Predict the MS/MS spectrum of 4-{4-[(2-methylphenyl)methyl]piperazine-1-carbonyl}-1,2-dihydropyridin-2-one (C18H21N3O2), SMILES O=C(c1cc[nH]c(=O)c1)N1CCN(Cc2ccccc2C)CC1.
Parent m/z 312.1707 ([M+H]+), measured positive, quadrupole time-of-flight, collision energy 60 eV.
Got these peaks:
+++ above 30% of base peak: m/z 105.0707
++ 5-30%: m/z 77.0397 79.0555 103.0554
